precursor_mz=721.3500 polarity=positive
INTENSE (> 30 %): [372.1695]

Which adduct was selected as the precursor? [2M+Na]+
Mass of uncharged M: 349.1802
Which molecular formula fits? C18H24FN3O3
Molecular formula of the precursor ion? C36H48F2N6NaO6+
Interpreted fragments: 372.1695 C18H24FN3NaO3+
Hydrogen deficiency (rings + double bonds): 8
What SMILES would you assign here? Cc1cc(C(=O)NCC2CC(F)CN2Cc2c(C)noc2C)c(C)o1
Instrument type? Bruker timsTOF Pro 2
CE: stepped 20/40/60 eV
CCS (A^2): 261.6
